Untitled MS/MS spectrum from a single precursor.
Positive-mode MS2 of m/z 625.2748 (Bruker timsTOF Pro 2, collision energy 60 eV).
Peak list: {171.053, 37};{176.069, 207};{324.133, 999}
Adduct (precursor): [2M+Na]+. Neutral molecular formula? C16H19N3O3. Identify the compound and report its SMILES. COc1ccccc1-c1noc(C2CCCCN(C)C2=O)n1. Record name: 3-[3-(2-methoxyphenyl)-1,2,4-oxadiazol-5-yl]-1-methylazepan-2-one.
